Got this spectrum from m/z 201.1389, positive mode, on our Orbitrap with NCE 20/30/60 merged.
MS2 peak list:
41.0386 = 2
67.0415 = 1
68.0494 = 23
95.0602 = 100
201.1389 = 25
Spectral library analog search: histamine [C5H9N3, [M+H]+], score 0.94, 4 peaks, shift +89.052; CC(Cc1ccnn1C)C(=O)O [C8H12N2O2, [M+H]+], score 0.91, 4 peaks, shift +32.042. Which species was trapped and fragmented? [M+H]+. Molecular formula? C13H16N2. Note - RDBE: 7. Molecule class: Benzenoids > Benzene and substituted derivatives > Xylenes. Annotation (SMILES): Cc1cccc(C(C)c2cnc[nH]2)c1C.
